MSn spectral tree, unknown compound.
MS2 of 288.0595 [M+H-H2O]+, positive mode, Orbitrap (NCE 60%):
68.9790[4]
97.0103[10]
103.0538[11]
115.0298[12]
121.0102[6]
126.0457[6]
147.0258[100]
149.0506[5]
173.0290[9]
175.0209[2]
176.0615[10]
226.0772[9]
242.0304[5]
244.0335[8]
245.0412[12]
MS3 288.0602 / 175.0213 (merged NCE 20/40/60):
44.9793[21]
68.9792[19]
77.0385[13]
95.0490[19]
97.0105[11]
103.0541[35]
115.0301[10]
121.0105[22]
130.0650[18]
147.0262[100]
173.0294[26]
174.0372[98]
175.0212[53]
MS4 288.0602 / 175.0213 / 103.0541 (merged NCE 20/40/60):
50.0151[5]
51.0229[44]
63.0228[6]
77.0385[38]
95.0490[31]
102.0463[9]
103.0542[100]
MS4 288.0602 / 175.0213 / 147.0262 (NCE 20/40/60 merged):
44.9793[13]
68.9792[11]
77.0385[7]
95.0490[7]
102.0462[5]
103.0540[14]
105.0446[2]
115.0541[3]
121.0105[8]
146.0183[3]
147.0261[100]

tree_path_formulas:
C14H11FN3OS+, minus C4H4FN3 gives C10H7OS+, minus CO gives C9H7S+
Anyone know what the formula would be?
C14H12FN3O2S
Annotation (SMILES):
OC(CNc1ncc(F)cn1)(c1ccoc1)c1cccs1
